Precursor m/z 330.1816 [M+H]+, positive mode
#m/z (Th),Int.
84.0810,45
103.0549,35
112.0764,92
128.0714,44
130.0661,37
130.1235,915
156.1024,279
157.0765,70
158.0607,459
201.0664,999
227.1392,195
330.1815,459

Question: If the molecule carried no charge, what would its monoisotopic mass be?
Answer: 329.1739
Question: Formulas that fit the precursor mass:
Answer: C18H23N3O3 (+1.2 ppm), C13H23F4N3O2 (+5.1 ppm), C11H28FN5OS2 (+7.3 ppm), C13H29FNO5P (-7.3 ppm); 36 CHNOPSFCl formulas within 10 ppm
Question: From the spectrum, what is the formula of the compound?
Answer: C18H23N3O3
Question: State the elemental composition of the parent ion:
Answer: C18H24N3O3+
Question: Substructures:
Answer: urea, benzene ring, pyrrolidine
Question: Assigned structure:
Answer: n1c(CNC(=O)N2CCC(COCC)C2)coc1-c1ccccc1
Question: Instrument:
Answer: Bruker timsTOF Pro 2
Question: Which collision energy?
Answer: 20 eV
Question: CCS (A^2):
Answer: 181.9
